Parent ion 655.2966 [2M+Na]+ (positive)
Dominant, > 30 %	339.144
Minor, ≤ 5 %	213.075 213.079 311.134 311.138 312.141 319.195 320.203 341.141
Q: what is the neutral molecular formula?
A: C16H20N4O3
Q: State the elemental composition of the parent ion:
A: C32H40N8NaO6+
Q: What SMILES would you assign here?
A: COc1ccccc1N1CCC(n2cc(CCCO)nn2)C1=O
Q: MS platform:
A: Bruker timsTOF Pro 2
Q: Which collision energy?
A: stepped 20/40/60 eV
Q: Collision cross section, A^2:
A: 241.0
